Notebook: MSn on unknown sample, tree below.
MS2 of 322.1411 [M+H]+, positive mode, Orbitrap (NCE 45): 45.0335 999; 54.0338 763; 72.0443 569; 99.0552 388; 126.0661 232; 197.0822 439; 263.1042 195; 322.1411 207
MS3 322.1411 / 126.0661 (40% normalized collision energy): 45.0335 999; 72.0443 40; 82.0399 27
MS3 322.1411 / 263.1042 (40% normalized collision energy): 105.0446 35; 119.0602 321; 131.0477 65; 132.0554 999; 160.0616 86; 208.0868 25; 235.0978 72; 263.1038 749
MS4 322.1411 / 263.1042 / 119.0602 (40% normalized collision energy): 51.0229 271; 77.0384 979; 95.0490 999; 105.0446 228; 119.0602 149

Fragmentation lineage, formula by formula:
C16H16N7O+, minus C11H8N4 gives C5H8N3O+
Q: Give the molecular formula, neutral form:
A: C16H15N7O
Q: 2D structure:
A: c1cccc(-c2nnc3ccc(Nc4cnn(CCO)c4)nn23)c1
